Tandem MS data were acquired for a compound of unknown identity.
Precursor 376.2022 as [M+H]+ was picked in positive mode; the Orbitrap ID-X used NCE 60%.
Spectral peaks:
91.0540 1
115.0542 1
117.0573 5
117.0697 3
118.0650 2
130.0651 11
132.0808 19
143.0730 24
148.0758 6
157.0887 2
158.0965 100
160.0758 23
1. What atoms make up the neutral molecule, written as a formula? C23H25N3O2
2. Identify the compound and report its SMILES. COc1cccc2ccn(CCC(=O)NCCc3cn(C)c4ccccc34)c12
